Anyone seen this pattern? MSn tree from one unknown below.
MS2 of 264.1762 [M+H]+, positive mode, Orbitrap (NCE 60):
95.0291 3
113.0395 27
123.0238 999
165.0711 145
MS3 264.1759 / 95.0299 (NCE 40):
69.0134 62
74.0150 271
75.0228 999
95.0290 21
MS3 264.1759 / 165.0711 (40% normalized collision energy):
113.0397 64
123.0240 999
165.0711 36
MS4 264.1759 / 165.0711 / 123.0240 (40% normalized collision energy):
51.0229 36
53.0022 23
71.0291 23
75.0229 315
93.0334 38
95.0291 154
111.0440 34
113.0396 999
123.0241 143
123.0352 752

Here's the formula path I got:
C16H23FNO+, minus C10H19NO gives C6H4F+
C16H23FNO+, minus C6H13N gives C10H10FO+, minus C3H6 gives C7H4FO+
Which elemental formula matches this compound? C16H22FNO
Which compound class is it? Carbonyl compounds
Proper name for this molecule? Melperone
Identify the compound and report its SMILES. CC1CCN(CCCC(=O)c2ccc(F)cc2)CC1
